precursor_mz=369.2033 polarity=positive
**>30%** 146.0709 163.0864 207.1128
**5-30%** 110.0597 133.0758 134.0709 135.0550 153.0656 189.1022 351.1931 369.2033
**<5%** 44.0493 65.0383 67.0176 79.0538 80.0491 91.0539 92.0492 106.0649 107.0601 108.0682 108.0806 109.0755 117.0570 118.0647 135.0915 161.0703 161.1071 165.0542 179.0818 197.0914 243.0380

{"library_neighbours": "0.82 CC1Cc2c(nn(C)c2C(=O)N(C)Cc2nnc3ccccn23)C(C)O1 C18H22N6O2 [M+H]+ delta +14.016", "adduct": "[M+H]+", "candidate_formulas": "C19H24N6O2 (-0.1 ppm), C11H28N8O4S (+1.6 ppm), C18H34ClFO2S (+2.2 ppm), C18H37ClOS2 (-3.8 ppm); 27 CHNOPSFCl formulas within 5 ppm", "formula": "C19H24N6O2", "precursor_ion": "C19H25N6O2+", "smiles": "CCn1nc2c(c1C(=O)NCc1nnc3ccc(C)cn13)CC(C)OC2C", "instrument": "Orbitrap ID-X", "collision_energy": "merged NCE 20/30/60"}
